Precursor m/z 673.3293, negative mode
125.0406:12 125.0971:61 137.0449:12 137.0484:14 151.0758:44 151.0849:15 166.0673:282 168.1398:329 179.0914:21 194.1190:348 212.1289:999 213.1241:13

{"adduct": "[2M-H]-", "formula": "C18H24FNO4", "rdbe": "7", "smiles": "CC(C)CC(C)(CC(=O)O)C(=O)N1CCOc2cc(F)ccc2C1", "instrument": "Bruker timsTOF Pro 2", "collision_energy": "60 eV", "ccs": "255.0"}
